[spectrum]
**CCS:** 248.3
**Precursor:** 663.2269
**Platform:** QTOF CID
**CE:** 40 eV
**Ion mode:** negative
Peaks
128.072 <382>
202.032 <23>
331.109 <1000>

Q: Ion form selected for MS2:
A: [2M-H]-
Q: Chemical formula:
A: C17H17FN2O4
Q: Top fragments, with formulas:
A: 128.072 C6H10NO2-
Q: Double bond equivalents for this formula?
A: 10
Q: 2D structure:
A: O=C(O)C1CCN(C(=O)Cc2coc(-c3ccc(F)cc3)n2)CC1
